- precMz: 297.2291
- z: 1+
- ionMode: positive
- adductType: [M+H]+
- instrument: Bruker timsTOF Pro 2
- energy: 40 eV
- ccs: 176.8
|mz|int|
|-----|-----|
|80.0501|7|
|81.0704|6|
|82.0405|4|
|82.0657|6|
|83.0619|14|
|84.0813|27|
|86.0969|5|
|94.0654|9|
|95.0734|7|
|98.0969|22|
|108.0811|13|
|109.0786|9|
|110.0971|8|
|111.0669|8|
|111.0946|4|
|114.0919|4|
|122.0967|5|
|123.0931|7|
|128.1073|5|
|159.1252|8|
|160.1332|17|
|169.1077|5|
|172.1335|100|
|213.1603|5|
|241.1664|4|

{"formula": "C15H28N4O2", "smiles": "COCC1CN(Cc2cn(C(C)(C)C)nn2)CC(C)(C)O1"}
